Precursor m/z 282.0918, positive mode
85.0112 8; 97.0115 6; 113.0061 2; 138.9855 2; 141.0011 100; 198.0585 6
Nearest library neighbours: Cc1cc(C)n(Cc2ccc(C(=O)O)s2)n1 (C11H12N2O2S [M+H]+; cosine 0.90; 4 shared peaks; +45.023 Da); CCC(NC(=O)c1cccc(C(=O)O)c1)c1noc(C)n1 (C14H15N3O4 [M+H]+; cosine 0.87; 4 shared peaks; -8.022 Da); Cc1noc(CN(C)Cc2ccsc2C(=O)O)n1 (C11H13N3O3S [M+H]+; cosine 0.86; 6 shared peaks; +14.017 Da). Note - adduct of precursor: [M+H]+. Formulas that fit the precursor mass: C12H13ClFN5 (+0.6 ppm), C10H20NO4PS (-1.9 ppm), C12H12F5NO (+2.2 ppm), C12H15N3O3S (+4.0 ppm), C10H12FN7S (-4.9 ppm); 33 CHNOPSFCl formulas within 10 ppm. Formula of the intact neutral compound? C12H15N3O3S. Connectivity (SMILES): Cc1noc(C(C)N(C)Cc2ccsc2C(=O)O)n1. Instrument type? Bruker timsTOF Pro 2. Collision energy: 40 eV. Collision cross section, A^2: 160.1.
